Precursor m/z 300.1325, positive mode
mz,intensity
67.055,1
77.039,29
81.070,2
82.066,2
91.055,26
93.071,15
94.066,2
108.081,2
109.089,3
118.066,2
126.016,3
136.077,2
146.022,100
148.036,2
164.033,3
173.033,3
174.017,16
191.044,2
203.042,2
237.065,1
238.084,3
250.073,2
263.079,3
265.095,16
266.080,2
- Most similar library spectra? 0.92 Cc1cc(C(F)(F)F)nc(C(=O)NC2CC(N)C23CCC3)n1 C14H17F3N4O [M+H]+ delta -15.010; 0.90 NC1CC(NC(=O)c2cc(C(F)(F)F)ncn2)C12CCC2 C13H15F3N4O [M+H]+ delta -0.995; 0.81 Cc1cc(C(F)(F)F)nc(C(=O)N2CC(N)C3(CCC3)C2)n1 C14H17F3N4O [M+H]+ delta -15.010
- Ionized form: [M+H]+
- Provide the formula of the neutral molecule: C14H16F3N3O
- Index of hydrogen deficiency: 7
- Identify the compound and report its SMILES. C1C(N)C2(CCC2)C1NC(=O)c1cc(C(F)(F)F)ccn1
- MS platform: Bruker timsTOF Pro 2
- Collision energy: 40 eV
- Collision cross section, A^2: 169.5
